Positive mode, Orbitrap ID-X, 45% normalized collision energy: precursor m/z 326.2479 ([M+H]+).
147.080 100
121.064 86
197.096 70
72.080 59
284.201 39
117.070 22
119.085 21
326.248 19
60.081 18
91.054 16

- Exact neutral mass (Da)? 325.2406
- Which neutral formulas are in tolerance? C22H31NO (+0.2 ppm), C14H33ClFN5 (-0.7 ppm), C12H29F2N7O (+1.4 ppm), C15H28FN7 (+4.9 ppm); 6 CHNOPSFCl formulas within 5 ppm
- Composition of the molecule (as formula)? C22H31NO
- Which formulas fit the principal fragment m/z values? 284.201 C19H26NO+, 197.096 C14H13O+, 147.080 C10H11O+, 121.064 C8H9O+, 72.080 C4H10N+
- Name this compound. tolterodine
- Give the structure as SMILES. Cc1ccc(O)c(C(CCN(C(C)C)C(C)C)c2ccccc2)c1
